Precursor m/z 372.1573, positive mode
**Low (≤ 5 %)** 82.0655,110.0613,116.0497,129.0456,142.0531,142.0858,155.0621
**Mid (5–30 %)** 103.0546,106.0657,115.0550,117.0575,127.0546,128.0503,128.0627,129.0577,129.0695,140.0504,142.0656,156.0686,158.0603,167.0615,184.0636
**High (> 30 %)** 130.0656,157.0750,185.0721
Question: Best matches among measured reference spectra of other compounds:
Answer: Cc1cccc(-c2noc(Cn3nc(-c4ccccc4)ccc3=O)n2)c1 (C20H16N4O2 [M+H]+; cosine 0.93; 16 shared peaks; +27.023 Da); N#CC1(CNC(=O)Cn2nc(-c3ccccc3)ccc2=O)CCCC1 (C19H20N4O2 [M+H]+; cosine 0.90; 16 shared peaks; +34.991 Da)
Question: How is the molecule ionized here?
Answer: [M+H]+
Question: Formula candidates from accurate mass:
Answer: C14H27F2N3O2S2 (-3.4 ppm), C16H25N3O5S (-4.0 ppm), C19H21N3O5 (+5.1 ppm), C18H27Cl2N3O (-8.3 ppm), C21H22FNO4 (-8.8 ppm); 78 CHNOPSFCl formulas within 10 ppm
Question: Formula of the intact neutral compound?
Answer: C19H21N3O5
Question: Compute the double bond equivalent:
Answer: 11
Question: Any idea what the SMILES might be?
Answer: COC(=O)C1CC(O)CN(C(=O)Cn2nc(-c3ccccc3)ccc2=O)C1
Question: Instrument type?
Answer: Bruker timsTOF Pro 2
Question: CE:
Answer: 60 eV
Question: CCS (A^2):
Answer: 186.1
